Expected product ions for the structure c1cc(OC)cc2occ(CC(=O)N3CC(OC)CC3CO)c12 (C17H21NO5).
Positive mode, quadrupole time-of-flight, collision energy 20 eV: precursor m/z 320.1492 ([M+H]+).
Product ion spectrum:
114.0924 9
132.1029 68
158.0824 14
161.0604 10
163.0763 7
189.0556 13
320.1504 100
